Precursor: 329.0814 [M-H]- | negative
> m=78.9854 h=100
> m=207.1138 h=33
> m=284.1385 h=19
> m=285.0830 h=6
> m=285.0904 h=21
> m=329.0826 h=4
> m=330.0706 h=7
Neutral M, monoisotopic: 330.0886
Top-ranked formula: C13H18N2O6S
Assign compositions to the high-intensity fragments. 285.0904 C12H17N2O4S-; 207.1138 C11H15N2O2-; 78.9854 CH3O2S-
Neutral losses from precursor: CO2 (carbon dioxide) to 285.0904
2D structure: CS(=O)(=O)N1CCCCC1C(=O)NCc1ccc(C(=O)O)o1
MS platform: Bruker timsTOF Pro 2
Collision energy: 20 eV
CCS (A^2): 178.4
